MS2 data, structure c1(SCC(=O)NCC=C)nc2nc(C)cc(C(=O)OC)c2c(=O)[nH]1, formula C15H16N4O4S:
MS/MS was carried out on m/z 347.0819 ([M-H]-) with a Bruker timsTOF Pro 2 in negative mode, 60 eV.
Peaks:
186.0309,100 <C9H4N3O2->
81.0460,50
241.0736,22
156.0565,10
130.0419,10 <C7H4N3->
202.0284,9
200.0329,8
204.0232,7 <C9H6N3OS->
Collision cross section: 180.4
